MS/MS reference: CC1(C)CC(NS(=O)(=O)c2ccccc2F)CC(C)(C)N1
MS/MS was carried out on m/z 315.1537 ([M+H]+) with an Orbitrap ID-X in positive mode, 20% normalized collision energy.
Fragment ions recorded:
5–30 %: 123.117. > 30 %: 58.065; 140.143; 242.065; 315.154.
